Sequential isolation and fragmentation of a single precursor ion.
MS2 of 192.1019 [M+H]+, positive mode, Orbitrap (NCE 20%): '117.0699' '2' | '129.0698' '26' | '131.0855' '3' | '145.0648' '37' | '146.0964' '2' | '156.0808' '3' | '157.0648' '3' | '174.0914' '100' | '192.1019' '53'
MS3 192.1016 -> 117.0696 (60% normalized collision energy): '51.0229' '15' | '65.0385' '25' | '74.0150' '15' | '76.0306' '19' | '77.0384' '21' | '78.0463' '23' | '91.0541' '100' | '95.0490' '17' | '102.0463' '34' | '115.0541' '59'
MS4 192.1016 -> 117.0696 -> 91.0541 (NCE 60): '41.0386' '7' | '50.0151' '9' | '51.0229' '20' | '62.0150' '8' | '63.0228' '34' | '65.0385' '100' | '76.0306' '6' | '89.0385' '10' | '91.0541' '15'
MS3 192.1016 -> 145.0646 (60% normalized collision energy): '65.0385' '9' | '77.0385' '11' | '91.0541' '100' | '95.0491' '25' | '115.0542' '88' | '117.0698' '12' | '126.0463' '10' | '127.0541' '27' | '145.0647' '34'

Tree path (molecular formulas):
C11H14NO2+ -(C2H5NO2)-> C9H9+ -(C2H2)-> C7H7+
C11H14NO2+ -(CH5NO)-> C10H9O+
Formula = C11H13NO2
Smiles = O=C(O)C1CNCC1c1ccccc1
